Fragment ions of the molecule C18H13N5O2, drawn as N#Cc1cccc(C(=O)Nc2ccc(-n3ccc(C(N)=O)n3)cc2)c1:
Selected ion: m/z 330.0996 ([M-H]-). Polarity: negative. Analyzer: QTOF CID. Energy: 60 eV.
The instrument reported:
102.0351:100[C7H4N-] 104.0383:3 105.0460:19 129.0463:5[C8H5N2-] 133.0417:65 157.0411:49 184.0511:45[C10H6N3O-]
